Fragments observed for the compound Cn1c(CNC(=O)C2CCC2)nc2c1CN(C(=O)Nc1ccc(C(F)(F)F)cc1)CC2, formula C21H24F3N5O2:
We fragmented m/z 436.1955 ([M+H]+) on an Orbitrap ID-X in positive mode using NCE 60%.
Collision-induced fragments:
minor (≤ 5 %):
138.1024	109.0758
moderate (5–30 %):
147.0789	150.1024
major (> 30 %):
148.0868
